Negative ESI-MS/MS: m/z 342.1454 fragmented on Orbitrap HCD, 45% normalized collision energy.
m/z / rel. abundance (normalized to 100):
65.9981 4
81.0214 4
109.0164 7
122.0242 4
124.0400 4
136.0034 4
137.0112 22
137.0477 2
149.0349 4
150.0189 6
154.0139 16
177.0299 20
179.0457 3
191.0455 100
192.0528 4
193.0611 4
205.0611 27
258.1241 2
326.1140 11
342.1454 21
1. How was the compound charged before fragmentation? [M-H]-
2. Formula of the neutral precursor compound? C18H21N3O4
3. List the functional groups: amide, methoxy, aniline nitrogen, benzene ring, pyridine, piperazine
4. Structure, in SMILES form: c1c(OC)c(C(=O)N2CCN(c3cccc(OC)c3)CC2)c[nH]c1=O
5. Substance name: 4-methoxy-5-[4-(3-methoxyphenyl)piperazine-1-carbonyl]-1,2-dihydropyridin-2-one
